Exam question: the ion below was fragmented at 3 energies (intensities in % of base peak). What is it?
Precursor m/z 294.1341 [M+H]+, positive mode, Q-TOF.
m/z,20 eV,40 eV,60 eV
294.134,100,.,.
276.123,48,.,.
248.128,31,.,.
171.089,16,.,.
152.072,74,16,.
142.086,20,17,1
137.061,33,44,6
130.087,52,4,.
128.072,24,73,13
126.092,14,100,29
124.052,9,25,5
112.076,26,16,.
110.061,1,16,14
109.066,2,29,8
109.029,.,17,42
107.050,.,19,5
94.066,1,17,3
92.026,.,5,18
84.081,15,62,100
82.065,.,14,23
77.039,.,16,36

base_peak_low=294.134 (C15H20NO5+); base_peak_high=84.081 (C5H10N+)
Question: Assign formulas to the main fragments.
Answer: 276.123 C15H18NO4+, 248.128 C14H18NO3+, 171.089 C8H13NO3+, 152.072 C8H10NO2+, 142.086 C7H12NO2+, 137.061 C8H9O2+, 130.087 C6H12NO2+, 128.072 C6H10NO2+
Question: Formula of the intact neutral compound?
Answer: C15H19NO5
Question: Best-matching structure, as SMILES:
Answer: O(C)c1ccc(OCC(=O)N2CCCC(C(=O)O)C2)cc1
